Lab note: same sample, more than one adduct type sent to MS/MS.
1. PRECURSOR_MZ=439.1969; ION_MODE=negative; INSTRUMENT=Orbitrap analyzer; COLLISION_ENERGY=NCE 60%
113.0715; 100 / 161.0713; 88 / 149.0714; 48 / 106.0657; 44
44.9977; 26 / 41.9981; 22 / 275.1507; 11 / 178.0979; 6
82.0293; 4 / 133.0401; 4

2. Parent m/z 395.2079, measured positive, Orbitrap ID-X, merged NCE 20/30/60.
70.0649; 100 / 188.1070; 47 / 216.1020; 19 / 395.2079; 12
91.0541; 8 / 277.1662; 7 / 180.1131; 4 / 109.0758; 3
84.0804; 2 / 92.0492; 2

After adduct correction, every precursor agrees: 394.1987 from 439.1969 as [M+HCOO]-, 394.2006 from 395.2079 as [M+H]+.
Best-fit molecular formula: C22H26N4O3. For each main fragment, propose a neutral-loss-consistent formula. from the [M+HCOO]- precursor, 161.0713 C9H9N2O-; 149.0714 C8H9N2O-; 113.0715 C5H9N2O-; 106.0657 C7H8N-; 41.9981 CNO-. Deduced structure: O=C(CCNC(=O)C1CCCN1C(=O)Cc1ccccc1)NCc1cccnc1.
